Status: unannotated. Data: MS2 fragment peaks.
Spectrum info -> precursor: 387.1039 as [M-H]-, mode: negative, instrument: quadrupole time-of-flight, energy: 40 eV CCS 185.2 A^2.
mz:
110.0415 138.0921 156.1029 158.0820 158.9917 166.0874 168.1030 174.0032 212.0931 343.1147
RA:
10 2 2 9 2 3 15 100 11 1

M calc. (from [M-H]-): 387.1039 + 1.0073 = 388.1112 Da
Formula: C16H21FN2O6S, +1.9 ppm, RDBE 7 (one of 161 candidates at 10 ppm).
Observed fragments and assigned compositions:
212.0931 C10H14NO4-, loss of C6H6FNO2S
174.0032 C6H5FNO2S-, loss of C10H15NO4
168.1030 C9H14NO2-, loss of C7H6FNO4S
158.0820 C7H12NO3-, loss of C9H8FNO3S
Structural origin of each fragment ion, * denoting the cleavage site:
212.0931 *CCC(=O)NC(C(=O)O)C1CCCOC1
174.0032 *NS(=O)(=O)c1ccc(F)cc1
168.1030 *CCC(=O)NC(*)C1CCCOC1
158.0820 *NC(C(=O)O)C1CCCOC1
Everything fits O=C(CCNS(=O)(=O)c1ccc(F)cc1)NC(C(=O)O)C1CCCOC1, a C16H21FN2O6S molecule.
Stereochemistry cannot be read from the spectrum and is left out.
